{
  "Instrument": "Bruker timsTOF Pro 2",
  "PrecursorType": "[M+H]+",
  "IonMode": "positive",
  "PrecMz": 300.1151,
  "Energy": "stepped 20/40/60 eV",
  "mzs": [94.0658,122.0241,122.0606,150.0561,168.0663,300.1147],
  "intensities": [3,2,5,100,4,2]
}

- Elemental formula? C16H14FN3O2
- What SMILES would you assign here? Cc1cc(-c2noc(-c3coc(C4CCC4)n3)n2)ccc1F
